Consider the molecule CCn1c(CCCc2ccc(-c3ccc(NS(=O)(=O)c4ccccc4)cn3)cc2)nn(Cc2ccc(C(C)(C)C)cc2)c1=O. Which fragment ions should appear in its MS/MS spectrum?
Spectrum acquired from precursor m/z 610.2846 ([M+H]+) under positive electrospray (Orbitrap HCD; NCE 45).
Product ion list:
105.070 8
119.085 9
132.093 5
147.117 100
